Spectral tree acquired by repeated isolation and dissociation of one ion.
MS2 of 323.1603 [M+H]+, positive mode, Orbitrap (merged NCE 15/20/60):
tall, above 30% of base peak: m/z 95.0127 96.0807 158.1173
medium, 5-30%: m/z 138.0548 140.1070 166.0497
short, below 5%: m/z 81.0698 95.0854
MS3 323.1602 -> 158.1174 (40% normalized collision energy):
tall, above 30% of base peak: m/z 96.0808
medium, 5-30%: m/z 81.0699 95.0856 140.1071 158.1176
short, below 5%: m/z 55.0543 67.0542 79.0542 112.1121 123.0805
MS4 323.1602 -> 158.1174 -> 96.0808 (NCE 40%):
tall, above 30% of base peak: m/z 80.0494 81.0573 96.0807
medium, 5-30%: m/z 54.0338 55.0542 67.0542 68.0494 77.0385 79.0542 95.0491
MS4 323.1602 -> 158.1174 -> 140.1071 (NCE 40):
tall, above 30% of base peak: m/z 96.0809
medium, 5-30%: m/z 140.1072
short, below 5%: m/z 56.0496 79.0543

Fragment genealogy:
C16H23N2O5+ -(C8H7NO3)-> C8H16NO2+ -(C2H6O2)-> C6H10N+
C16H23N2O5+ -(C8H7NO3)-> C8H16NO2+ -(H2O)-> C8H14NO+
1. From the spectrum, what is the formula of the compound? C16H22N2O5
2. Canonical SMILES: CC(NC(=O)c1ccco1)C(=O)N1CCCC(CCC(=O)O)C1
